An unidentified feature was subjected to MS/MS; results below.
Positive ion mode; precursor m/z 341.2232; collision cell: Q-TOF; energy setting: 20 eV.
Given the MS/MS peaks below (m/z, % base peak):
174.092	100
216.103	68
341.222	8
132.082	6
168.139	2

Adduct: [M+H]+
Formula: C21H28N2O2
Smiles: CC(=O)N1CCc2ccccc2C1CC(=O)N(C1CCCC1)C1CC1
